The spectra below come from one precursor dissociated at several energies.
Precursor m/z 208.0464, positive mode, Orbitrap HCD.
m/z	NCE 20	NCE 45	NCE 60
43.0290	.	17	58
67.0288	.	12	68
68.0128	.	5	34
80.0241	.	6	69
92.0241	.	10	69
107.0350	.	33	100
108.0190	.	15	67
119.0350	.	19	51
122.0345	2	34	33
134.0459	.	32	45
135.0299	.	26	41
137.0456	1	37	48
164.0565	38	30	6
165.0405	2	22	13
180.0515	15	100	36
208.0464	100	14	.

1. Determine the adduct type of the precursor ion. [M+H]+
2. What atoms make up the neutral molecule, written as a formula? C7H5N5O3
3. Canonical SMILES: Nc1nc(=O)c2nc(C(=O)O)cnc2[nH]1
4. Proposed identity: pterin-6-carboxylic acid
5. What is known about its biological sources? Capsicum annuum
